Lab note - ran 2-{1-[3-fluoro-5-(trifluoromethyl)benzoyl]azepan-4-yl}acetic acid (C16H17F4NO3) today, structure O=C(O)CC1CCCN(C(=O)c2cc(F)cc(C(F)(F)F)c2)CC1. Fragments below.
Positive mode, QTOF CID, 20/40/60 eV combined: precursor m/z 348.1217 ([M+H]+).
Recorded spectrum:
> 30 %	163.0172 [C7H3F4+] / 191.0124 / 330.1118 [C16H16F4NO2+]
5–30 %	286.0851 [C14H12F4NO+] / 348.1225 [C16H18F4NO3+]
≤ 5 %	123.0807 [C8H11O+]
